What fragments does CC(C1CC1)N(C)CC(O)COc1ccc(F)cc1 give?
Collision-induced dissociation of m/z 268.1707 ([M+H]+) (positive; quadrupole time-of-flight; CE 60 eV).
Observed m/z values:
major: 95.0298
moderate: 69.0700, 70.0663, 74.0155, 75.0235, 77.0388, 97.0450, 103.0549
Collision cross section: 163.3
